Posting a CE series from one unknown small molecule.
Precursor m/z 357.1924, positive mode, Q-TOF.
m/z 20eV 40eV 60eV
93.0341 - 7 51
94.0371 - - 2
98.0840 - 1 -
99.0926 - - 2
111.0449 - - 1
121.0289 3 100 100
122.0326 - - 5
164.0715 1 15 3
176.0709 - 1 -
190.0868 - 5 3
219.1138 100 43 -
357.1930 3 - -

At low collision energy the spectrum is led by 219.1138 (C12H15N2O2+); at high energy, 121.0289 (C7H5O2+) takes over.
1. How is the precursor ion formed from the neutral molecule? [M+H]+
2. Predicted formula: C19H24N4O3
3. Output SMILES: O=C(c1cccc(O)c1)N1CCN(Cc2nc(C3CCCC3)no2)CC1
